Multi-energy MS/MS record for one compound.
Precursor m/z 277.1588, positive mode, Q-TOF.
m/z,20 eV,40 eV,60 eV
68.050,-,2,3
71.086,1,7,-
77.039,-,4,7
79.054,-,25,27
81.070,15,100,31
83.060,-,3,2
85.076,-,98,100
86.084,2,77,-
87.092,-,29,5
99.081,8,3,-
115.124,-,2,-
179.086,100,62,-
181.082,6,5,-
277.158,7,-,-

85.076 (C4H9N2+) becomes the base peak at high energy, while 179.086 (C6H15N2O2S+) holds that role at low energy.
{"adduct": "[M+H]+", "formula": "C12H24N2O3S", "smiles": "CCS(=O)(=O)N1CCN(C(=O)CCC(C)C)CC1"}
